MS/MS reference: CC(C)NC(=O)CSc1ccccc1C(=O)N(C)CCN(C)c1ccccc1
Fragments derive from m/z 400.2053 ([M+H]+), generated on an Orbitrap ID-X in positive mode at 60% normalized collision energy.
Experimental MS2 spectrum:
72.0806 130
105.0333 137
152.0163 113
160.0755 221
192.0477 999
193.0555 522
194.0633 87
293.1320 158
